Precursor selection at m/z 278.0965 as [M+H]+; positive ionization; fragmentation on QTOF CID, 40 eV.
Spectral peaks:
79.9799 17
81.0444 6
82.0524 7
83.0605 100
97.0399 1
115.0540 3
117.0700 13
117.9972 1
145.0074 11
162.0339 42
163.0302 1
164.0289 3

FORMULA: C13H15N3O2S
SMILES: Cn1cc(S(=O)(=O)NC2CCc3ccccc32)cn1
